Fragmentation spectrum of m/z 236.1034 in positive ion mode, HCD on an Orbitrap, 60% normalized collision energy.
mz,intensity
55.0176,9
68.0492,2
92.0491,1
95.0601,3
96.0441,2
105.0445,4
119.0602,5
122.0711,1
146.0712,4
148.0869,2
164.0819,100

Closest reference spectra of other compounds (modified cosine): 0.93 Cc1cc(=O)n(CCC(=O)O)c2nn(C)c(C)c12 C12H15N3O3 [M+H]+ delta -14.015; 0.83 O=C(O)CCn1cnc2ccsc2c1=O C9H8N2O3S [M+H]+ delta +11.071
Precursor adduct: [M+H]+
Candidate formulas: C11H13N3O3 (+1.8 ppm), C9H15F2N3S (+2.8 ppm), C8H14FN3O4 (-3.0 ppm)
Proposed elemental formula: C11H13N3O3
SMILES: Cc1cc(=O)n(CCC(=O)O)c2nn(C)cc12
